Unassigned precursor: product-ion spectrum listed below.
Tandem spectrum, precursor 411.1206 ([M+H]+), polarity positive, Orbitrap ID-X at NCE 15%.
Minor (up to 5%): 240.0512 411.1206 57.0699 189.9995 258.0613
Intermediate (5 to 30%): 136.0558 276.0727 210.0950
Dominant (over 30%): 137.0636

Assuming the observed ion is [M+H]+, M is 411.1206 - 1.0073 = 410.1133 Da.
Against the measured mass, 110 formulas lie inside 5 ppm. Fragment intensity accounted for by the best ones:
C16H19ClF4N4O2 +0.1 ppm, 92%
C19H23FN2O3S2 -0.2 ppm, 100%
C17H17F3N6OS -0.8 ppm, 100%
C15H20F2N2O9 -0.9 ppm, 92%
C21H22Cl2F2N2 +1.3 ppm, 92%
On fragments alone C19H23FN2O3S2 and C17H17F3N6OS are a draw. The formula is C19H23FN2O3S2 (-0.2 ppm, RDBE 9).
Major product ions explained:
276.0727 C11H18NO3S2+, loss of C8H6FN
210.0950 C11H16NOS+, loss of C8H8FNO2S
136.0558 C8H7FN+, loss of C11H17NO3S2
57.0699 C4H9+, loss of C15H15FN2O3S2; butyl cation
Give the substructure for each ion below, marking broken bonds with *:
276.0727 *S(=O)(=O)c1ccc(CCNC(=O)C(C)(C)C)s1
210.0950 *c1ccc(CCNC(=O)C(C)(C)C)s1
136.0558 *N1CCc2cc(F)ccc21
57.0699 *C(C)(C)C
The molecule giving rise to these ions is CC(C)(C)C(=O)NCCc1ccc(S(=O)(=O)N2CCc3cc(F)ccc32)s1 (C19H23FN2O3S2).
